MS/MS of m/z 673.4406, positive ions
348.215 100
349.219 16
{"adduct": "[2M+Na]+", "formula": "C18H31NO4", "fragments": "348.215 C18H31NNaO4+", "instrument": "Bruker timsTOF Pro 2", "collision_energy": "20 eV", "ccs": "261.3"}
